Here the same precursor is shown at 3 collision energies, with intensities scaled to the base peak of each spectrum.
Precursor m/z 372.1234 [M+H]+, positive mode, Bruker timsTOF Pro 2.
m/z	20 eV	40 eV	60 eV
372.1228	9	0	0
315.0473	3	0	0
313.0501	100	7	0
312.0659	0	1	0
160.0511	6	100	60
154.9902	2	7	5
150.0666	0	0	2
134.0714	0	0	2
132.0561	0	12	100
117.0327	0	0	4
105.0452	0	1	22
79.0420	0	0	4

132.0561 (C7H6N3+) becomes the base peak at high energy, while 313.0501 (C15H10ClN4O2+) holds that role at low energy.
1. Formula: C18H18ClN5O2
2. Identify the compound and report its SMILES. CCCNC(=O)c1ccc(NC(=O)c2cnc3cnn(C)c3c2)cc1Cl
